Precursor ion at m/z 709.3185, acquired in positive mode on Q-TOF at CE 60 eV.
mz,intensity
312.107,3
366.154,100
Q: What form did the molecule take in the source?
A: [2M+Na]+
Q: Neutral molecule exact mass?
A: 343.1644
Q: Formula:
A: C17H21N5O3
Q: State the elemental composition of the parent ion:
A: C34H42N10NaO6+
Q: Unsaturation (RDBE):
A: 10
Q: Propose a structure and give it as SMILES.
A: COC1CC(c2ncn[nH]2)N(C(=O)c2ccnc(OC3CCC3)c2)C1
